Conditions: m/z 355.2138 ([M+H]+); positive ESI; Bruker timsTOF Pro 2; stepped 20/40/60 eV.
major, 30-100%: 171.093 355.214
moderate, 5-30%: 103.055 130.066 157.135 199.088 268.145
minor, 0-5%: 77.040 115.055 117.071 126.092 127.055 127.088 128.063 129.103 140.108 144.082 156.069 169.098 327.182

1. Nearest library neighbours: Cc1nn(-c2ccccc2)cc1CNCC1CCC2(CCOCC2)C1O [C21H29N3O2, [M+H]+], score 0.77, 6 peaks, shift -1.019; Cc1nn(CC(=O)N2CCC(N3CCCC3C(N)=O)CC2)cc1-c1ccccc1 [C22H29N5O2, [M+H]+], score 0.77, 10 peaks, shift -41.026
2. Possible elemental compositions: C20H26N4O2 (+2.7 ppm), C12H31ClN8S (-4.4 ppm), C25H26N2 (-8.7 ppm), C13H31N4O5P (+9.4 ppm); 37 CHNOPSFCl formulas within 10 ppm
3. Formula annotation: C20H26N4O2
4. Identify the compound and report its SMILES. Cc1nn(CC(=O)N2CCC(N3CCOCC3)C2)cc1-c1ccccc1
